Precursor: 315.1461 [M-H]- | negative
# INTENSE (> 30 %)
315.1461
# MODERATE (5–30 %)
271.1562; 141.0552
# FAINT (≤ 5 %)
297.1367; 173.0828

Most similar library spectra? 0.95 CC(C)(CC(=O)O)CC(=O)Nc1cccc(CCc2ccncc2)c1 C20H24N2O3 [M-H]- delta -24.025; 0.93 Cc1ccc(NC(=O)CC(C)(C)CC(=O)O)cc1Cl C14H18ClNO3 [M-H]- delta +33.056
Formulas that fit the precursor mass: C16H20N4O3 (-0.5 ppm), C13H24ClF3N2O (+1.4 ppm), C8H22ClFN8O2 (-1.4 ppm), C15H24O7 (+3.7 ppm), C13H21FN4O4 (-4.1 ppm); 19 CHNOPSFCl formulas within 5 ppm
Composition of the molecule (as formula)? C16H20N4O3
Assign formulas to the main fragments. 271.1562 C15H19N4O-, 173.0828 C9H9N4-, 141.0552 C7H9O3-
What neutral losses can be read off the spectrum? CO2 (carbon dioxide) to 271.1562
Which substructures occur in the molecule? carboxylic acid, amide, benzene ring
Which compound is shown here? 3,3-dimethyl-5-{[3-(4-methyl-4H-1,2,4-triazol-3-yl)phenyl]amino}-5-oxopentanoic acid
What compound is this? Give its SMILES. Cn1cnnc1-c1cccc(NC(=O)CC(C)(C)CC(=O)O)c1
MS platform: Orbitrap ID-X
Which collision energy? NCE 20%
